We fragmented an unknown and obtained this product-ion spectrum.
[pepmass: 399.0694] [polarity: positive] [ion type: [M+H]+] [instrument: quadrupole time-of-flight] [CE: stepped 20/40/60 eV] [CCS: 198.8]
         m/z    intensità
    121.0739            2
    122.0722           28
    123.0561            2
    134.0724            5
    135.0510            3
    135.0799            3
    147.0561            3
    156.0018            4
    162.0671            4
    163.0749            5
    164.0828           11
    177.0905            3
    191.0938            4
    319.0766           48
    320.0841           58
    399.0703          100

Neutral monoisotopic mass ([M+H]+): 399.0694 - 1.0073 = 398.0621 Da
Of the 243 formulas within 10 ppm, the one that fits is C16H16ClFN4O3S (+1.4 ppm, RDBE 10).
The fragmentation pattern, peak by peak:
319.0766 C15H13ClFN4O+, loss of CH4O2S
156.0018 C7H4ClFN+, loss of C9H13N3O3S
Substructures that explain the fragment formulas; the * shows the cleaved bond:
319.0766 *N(Cc1cc(-c2cnn(C)c2C)no1)c1ccc(Cl)cc1F
156.0018 *CN(*)c1ccc(Cl)cc1F
Match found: C16H16ClFN4O3S / c1cc(N(Cc2cc(-c3cnn(C)c3C)no2)S(C)(=O)=O)c(F)cc1Cl
